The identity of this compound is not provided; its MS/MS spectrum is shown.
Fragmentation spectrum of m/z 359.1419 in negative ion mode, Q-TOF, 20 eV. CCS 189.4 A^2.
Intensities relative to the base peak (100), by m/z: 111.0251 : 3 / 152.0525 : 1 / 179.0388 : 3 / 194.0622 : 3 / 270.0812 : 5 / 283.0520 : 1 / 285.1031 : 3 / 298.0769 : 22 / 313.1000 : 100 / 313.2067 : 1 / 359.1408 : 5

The [M-H]- assignment implies a neutral mass of 359.1419 + 1.0073 = 360.1492 Da.
At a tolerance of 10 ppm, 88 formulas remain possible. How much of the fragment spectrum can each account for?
C19H21FN2O4 +1.8 ppm, 96%
C15H26ClN4O2P +2.7 ppm, 97%
C15H20N8OS +3.0 ppm, 99%
C14H22ClFN6O2 +4.2 ppm, 98%
C13H22FN6O3P +4.6 ppm, 99%
Product-ion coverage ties C19H21FN2O4 with C15H20N8OS; formula assigned as C19H21FN2O4 (+1.8 ppm, RDBE 10).
Interpreting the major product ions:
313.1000 C17H14FN2O3-, loss of ethanol (C2H6O)
298.0769 C16H11FN2O3-, loss of C3H9O
270.0812 C15H11FN2O2-, loss of C4H9O2
194.0622 C10H9FNO2-, loss of C9H11NO2
111.0251 C6H4FO-, loss of C13H16N2O3
We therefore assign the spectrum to CCOC(=O)Nc1cccc(C(=O)N(C)Cc2ccc(OC)c(F)c2)c1, a compound of formula C19H21FN2O4.
